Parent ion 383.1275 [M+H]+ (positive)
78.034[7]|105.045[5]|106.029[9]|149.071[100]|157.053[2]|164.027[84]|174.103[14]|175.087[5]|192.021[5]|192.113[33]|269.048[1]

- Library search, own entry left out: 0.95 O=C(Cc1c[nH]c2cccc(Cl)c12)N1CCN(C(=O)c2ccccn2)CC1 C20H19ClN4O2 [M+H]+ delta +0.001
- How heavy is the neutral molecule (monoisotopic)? 382.1197
- Formula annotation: C20H19ClN4O2
- What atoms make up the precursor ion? C20H20ClN4O2+
- Detected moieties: amide; benzene ring; pyridine; indole; piperazine; aryl chloride
- Compound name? 2-(5-chloro-1H-indol-3-yl)-1-[4-(pyridine-2-carbonyl)piperazin-1-yl]ethan-1-one
- Top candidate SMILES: O=C(Cc1c[nH]c2ccc(Cl)cc12)N1CCN(C(=O)c2ccccn2)CC1
- Which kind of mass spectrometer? Bruker timsTOF Pro 2
- Collision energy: 40 eV
- Collision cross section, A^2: 175.9
